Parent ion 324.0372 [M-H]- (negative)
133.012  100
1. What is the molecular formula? C14H15NO4S2
2. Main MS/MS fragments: 133.012 C8H5S-
3. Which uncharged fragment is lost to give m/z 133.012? C6H9NO4S
4. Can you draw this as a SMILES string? O=C(O)C1CCCCN1S(=O)(=O)c1csc2ccccc12
5. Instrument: Bruker timsTOF Pro 2
6. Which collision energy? 60 eV
7. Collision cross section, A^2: 171.0
